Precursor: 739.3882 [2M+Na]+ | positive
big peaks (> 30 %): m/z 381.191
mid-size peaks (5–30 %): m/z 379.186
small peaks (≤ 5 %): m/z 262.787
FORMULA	C19H26N4O3
RDBE	9
INSTRUMENT	Bruker timsTOF Pro 2
COLLISION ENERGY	40 eV
CCS	262.1
